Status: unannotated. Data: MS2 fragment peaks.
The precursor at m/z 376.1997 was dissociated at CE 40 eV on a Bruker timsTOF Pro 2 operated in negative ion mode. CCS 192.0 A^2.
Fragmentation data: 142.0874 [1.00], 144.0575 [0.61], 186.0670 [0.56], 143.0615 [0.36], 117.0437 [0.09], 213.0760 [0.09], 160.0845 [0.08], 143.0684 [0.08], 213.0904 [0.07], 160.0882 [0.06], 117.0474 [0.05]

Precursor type [M+HCOO]-; M(neutral) = 376.1997 - 44.9982 = 331.2015 Da.
Candidates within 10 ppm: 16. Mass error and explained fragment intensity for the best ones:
C14H26FN5O3 -1.4 ppm, 68%
C17H25N5O2 +2.0 ppm, 100%
C12H23F2N9 -8.9 ppm, 85%
On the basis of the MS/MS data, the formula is C17H25N5O2 (+2.0 ppm; 8 rings and double bonds).
Identify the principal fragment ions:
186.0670 C10H8N3O-, loss of C8H18N2O3
160.0882 C9H10N3-, loss of C9H16N2O4
144.0575 C8H6N3-, loss of C10H20N2O4
143.0615 C9H7N2-, loss of C9H19N3O4
142.0874 C7H12NO2-, loss of C11H14N4O2
Matched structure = 3-(1-hydroxy-4-methylpentan-2-yl)-1-{1-[3-(1H-1,2,4-triazol-1-yl)phenyl]ethyl}urea, C17H25N5O2, CC(C)CC(CO)NC(=O)NC(C)c1cccc(-n2cncn2)c1
